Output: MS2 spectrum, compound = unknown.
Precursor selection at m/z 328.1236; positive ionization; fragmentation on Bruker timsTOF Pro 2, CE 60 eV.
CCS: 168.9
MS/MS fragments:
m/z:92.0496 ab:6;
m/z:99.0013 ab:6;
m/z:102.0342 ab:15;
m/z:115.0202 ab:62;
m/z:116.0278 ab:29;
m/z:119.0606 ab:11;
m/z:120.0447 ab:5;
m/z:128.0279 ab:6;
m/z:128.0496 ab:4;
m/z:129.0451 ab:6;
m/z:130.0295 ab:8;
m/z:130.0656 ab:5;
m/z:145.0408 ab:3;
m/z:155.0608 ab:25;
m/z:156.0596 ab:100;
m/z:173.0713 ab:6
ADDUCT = [M+H]+
FORMULA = C16H17N5OS
SMILES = C=CCn1c(C)nnc1SCCC(=O)Nc1ccccc1C#N
